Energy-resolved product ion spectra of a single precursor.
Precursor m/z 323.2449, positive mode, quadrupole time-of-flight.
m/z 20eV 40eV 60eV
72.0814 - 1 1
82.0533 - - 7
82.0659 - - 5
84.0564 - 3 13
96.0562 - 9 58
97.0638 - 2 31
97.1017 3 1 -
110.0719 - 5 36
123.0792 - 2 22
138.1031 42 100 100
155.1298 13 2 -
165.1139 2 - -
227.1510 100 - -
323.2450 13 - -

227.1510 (C10H19N4O2+) dominates at low energy and 138.1031 (C7H12N3+) at high energy.
Q: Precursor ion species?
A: [M+H]+
Q: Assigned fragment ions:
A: 227.1510 C10H19N4O2+; 155.1298 C7H15N4+; 138.1031 C7H12N3+; 123.0792 C8H11O+; 97.0638 C6H9O+; 96.0562 C4H6N3+; 84.0564 C3H6N3+
Q: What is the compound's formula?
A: C17H30N4O2
Q: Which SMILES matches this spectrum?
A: Cc1nnc(C(NC(=O)C(C)OC2CCCCCC2)C(C)C)[nH]1
